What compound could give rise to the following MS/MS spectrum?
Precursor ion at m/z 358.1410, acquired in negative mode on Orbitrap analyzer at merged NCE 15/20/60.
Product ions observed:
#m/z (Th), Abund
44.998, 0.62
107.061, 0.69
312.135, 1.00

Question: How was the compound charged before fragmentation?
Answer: [M+HCOO]-
Question: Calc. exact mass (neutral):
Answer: 313.1426
Question: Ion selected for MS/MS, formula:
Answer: C18H20N3O5-
Question: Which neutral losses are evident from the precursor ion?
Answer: CH2O2 (formic acid from the adduct) to 312.135
Question: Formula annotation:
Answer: C17H19N3O3
Question: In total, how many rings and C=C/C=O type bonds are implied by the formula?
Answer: 10
Question: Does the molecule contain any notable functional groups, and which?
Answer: amide, benzene ring, imidazole
Question: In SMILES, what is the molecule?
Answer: Cc1nc2c([nH]1)CC(C(=O)NCc1ccc3c(c1)OCO3)CC2
